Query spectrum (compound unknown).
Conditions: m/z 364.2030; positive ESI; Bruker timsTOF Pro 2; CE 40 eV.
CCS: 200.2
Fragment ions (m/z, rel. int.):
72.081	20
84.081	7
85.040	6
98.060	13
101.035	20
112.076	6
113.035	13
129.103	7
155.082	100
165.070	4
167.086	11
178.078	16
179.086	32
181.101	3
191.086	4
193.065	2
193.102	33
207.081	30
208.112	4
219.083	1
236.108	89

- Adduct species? [M+H]+
- MolecularFormula: C22H25N3O2
- Annotated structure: O=C(CNC(=O)N1CC=C(c2cccc3ccccc23)CC1)N1CCCC1
